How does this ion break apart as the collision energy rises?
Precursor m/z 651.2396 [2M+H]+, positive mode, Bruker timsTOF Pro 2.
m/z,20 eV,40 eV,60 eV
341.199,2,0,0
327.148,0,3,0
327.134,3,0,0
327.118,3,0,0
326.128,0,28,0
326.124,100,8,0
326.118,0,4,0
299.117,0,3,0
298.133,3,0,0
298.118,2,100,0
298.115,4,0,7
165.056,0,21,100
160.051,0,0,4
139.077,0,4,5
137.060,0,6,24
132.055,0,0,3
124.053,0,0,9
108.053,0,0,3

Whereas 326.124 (C16H16N5O3+) is the most intense fragment under gentle conditions, 165.056 (C9H9O3+) prevails under harsh ones.
Major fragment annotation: 326.124 C16H16N5O3+; 165.056 C9H9O3+; 137.060 C8H9O2+. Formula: C16H15N5O3. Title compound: 3,5-dimethoxy-N-[3-(1H-1,2,3,4-tetrazol-5-yl)phenyl]benzamide. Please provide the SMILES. COc1cc(OC)cc(C(=O)Nc2cccc(-c3nnn[nH]3)c2)c1.
